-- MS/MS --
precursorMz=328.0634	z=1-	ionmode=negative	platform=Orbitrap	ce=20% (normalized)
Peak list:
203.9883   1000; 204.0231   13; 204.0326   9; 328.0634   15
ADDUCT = [M-H]-
CANDIDATE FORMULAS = C18H8FN5O (-1.9 ppm), C12H16ClN5O2S (-2.0 ppm), C8H17FN5O4PS (-4.9 ppm); 39 CHNOPSFCl formulas within 5 ppm
FORMULA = C12H16ClN5O2S
NAME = 4-chloro-N-{[5-(dimethylamino)-4H-1,2,4-triazol-3-yl]methyl}-3-methylbenzene-1-sulfonamide
SMILES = Cc1cc(S(=O)(=O)NCc2nc(N(C)C)n[nH]2)ccc1Cl
